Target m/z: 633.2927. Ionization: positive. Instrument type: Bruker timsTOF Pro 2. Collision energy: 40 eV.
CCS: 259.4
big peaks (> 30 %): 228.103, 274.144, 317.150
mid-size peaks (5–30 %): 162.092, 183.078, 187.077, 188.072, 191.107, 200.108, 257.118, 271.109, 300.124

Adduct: [2M+H]+
Formula: C17H20N2O4
Groups: ester, urea, benzene ring
Name: ethyl 6-methyl-2-oxo-4-[4-(prop-2-en-1-yloxy)phenyl]-1,2,3,4-tetrahydropyrimidine-5-carboxylate
Smiles: C=CCOc1ccc(C2NC(=O)NC(C)=C2C(=O)OCC)cc1
